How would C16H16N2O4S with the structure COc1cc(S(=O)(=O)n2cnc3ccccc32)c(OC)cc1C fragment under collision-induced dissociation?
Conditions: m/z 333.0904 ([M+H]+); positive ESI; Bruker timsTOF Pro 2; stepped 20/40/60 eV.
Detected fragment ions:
| Product m/z | RelativeIntensity | Ion |
| :--- | :--- | :--- |
| 77.0386 | 27 | C6H5+ |
| 91.0544 | 100 | C7H7+ |
| 121.0652 | 28 | C8H9O+ |
| 123.0809 | 55 | C8H11O+ |
| 139.0759 | 26 | C8H11O2+ |
| 151.0759 | 66 | C9H11O2+ |
| 167.0708 | 31 |  |
| 215.0378 | 38 | C9H11O4S+ |
CCS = 172.7
